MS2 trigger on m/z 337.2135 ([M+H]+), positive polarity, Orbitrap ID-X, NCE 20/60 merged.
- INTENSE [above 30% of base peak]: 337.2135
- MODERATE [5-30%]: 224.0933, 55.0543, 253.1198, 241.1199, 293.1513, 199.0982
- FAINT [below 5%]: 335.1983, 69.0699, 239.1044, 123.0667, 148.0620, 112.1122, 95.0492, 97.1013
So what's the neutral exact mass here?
336.2062
Identify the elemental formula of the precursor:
C19H25N6+
Exercise: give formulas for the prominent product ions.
293.1513 C16H17N6+; 253.1198 C13H13N6+; 241.1199 C12H13N6+; 224.0933 C12H10N5+; 55.0543 C4H7+
Peak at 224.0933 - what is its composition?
C12H10N5+
Neutral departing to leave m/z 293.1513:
C3H8
Give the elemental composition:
C19H24N6
Total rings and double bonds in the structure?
11
Moieties:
aniline nitrogen; benzene ring; piperidine; pyrazole; pyrimidine
Assigned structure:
CC1CC(C)CN(c2nc(Nc3ccccc3)c3cnn(C)c3n2)C1
